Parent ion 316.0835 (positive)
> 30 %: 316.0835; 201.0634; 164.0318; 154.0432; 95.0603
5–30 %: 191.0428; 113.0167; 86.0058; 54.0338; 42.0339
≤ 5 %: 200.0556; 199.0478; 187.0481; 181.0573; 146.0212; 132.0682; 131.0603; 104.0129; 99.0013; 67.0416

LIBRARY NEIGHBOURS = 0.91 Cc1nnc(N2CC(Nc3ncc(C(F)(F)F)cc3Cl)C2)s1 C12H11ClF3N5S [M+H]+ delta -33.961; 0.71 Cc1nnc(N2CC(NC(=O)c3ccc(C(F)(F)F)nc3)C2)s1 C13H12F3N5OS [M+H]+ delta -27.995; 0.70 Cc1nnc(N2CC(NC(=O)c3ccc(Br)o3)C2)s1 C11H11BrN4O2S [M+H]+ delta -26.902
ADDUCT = [M+H]+
CANDIDATE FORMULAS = C12H12F3N5S (-1.0 ppm), C17H17NOS2 (+3.4 ppm), C13H17NO6S (-4.6 ppm); 30 CHNOPSFCl formulas within 5 ppm
FORMULA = C12H12F3N5S
FRAGMENTS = 201.0634 C9H8F3N2+, 154.0432 C6H8N3S+, 95.0603 C5H7N2+
SMILES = Cc1nnc(N2CC(Nc3ccc(C(F)(F)F)cn3)C2)s1
INSTRUMENT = Orbitrap ID-X, MSn scans merged into one pseudo-MS2
COLLISION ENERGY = NCE 20/30/40/60 merged
